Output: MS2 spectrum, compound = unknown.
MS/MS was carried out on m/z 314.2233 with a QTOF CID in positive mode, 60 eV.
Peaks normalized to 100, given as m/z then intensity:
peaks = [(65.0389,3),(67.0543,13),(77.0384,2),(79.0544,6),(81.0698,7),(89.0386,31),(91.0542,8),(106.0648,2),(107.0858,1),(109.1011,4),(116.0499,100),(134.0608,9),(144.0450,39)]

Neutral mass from [M+H]+: 314.2233 - 1.0073 = 313.2160 Da.
Accurate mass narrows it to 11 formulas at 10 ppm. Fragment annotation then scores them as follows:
C11H29ClFN7 +1.0 ppm, 22%
C16H28FN3O2 -1.7 ppm, 20%
C19H27N3O +2.0 ppm, 100%
C17H32NO2P -3.3 ppm, 20%
C12H24FN9 +6.9 ppm, 34%
Evidence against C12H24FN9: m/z 134.0608 is matched only by C8H8NO+ from C19H27N3O.
Result: C19H27N3O explains the most MS/MS signal at +2.0 ppm, RDBE 8.
Breaking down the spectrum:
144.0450 C9H6NO+, loss of C10H22N2
134.0608 C8H8NO+, loss of C11H20N2
116.0499 C8H6N+, loss of C11H22N2O
91.0542 C7H7+, loss of C12H21N3O; benzyl/tropylium
89.0386 C7H5+, loss of C12H23N3O
81.0698 C6H9+, loss of C13H19N3O
67.0543 C5H7+, loss of C14H21N3O
Cleaved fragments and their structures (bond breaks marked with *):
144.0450 *C(=O)c1cccc(CC#N)c1
116.0499 *c1cccc(CC#N)c1
91.0542 *Cc1cccc(*)c1
89.0386 *Cc1cccc(*)c1
It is 3-(cyanomethyl)-N-{[1-(dimethylamino)cycloheptyl]methyl}benzamide, C19H27N3O; SMILES string CN(C)C1(CNC(=O)c2cccc(CC#N)c2)CCCCCC1.
